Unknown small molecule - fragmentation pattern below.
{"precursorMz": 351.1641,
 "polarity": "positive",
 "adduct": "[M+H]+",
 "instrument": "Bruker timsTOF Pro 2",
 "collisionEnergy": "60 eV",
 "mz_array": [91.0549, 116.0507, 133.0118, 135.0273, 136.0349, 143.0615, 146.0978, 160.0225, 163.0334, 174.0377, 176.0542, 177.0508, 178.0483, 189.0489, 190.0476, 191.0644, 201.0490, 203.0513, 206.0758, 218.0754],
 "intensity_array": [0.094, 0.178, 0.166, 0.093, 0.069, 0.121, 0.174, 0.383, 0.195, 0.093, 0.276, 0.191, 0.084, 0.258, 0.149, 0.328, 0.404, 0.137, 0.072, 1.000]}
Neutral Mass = 350.1565
Precursor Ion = C20H23N4S+
Fragments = 218.0754 C11H12N3S+; 203.0513 C10H9N3S+; 201.0490 C11H9N2S+; 191.0644 C10H11N2S+; 189.0489 C10H9N2S+; 146.0978 C10H12N+; 116.0507 C8H6N+; 91.0549 C7H7+
Diagnostic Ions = 91.0549 = benzyl/tropylium
Formula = C20H22N4S
Rdbe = 12
Groups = tertiary amine, aniline nitrogen, benzene ring, thiophene, pyrimidine
Smiles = Nc1nc(CN2CCc3ccccc3C2)nc2sc3c(c12)CCCC3
